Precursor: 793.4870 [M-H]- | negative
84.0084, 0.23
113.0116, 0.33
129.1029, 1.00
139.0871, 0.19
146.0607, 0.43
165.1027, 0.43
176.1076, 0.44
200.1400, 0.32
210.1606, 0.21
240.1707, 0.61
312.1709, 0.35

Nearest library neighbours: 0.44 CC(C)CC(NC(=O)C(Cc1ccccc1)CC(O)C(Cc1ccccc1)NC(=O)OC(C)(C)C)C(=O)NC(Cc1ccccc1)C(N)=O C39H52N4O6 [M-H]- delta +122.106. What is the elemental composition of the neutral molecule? C43H66N6O8. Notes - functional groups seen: ester, amide, alcohol, methoxy, tertiary amine, benzene ring. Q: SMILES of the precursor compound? CCN(CC)CCCCC(NC(=O)C(CC(C)C)NC(=O)C(C)NC(=O)C(Cc1ccccc1)NC(=O)c1ccc(C(C)(C)C)cc1)C(=O)NC(CO)C(=O)OC. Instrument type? Orbitrap ID-X. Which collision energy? 60% (normalized).
